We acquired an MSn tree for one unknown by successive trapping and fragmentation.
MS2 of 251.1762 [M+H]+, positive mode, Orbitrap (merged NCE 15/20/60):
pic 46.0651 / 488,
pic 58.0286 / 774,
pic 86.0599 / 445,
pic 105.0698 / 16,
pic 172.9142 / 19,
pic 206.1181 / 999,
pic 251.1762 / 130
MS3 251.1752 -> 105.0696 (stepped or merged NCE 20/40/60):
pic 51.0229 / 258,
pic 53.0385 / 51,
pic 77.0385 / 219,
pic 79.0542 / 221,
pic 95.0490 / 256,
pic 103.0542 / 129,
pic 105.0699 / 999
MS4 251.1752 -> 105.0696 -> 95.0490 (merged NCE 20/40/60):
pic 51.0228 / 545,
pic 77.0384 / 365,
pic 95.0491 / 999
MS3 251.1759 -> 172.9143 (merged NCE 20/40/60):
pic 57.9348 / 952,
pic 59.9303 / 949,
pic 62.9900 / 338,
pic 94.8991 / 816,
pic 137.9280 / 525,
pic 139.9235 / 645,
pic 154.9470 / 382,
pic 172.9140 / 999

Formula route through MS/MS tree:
C14H23N2O2+ -(C6H14N2O2)-> C8H9+
{"formula": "C14H22N2O2", "class": "Phenoxy compounds", "smiles": "CCN(C)C(=O)Oc1cccc(C(C)N(C)C)c1", "name": "rivastigmine"}
